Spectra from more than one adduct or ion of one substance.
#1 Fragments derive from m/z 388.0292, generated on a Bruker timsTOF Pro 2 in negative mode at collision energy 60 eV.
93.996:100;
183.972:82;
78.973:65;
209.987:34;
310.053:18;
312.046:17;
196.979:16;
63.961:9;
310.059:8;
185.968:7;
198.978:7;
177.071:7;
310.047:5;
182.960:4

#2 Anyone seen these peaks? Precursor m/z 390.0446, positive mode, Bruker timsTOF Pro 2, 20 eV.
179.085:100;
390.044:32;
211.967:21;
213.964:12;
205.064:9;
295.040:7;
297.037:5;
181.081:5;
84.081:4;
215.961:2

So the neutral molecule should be 389.0365 from 388.0292 as [M-H]-; 389.0373 from 390.0446 as [M+H]+.
What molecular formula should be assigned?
C15H17Cl2N3O3S
Note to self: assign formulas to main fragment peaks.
from the [M-H]- precursor, 310.053 C14H14Cl2N3O-; 183.972 C8H4Cl2N-; 93.996 CH4NO2S-; 78.973 HNO2S-; 63.961 O2S-
Proposed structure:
CS(=O)(=O)NC1CCN(C(=O)c2[nH]c3ccc(Cl)cc3c2Cl)CC1
